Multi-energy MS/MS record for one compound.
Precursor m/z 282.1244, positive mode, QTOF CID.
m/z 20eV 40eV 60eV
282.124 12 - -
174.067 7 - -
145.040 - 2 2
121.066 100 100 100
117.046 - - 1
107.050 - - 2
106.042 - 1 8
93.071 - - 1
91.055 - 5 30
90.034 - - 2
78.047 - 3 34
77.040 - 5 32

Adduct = [M+H]+
Fragments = 121.066 C8H9O+; 91.055 C7H7+; 78.047 C6H6+; 77.040 C6H5+
Formula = C16H15N3O2
Smiles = COc1ccc(CNc2nc3ccccc3c(=O)[nH]2)cc1
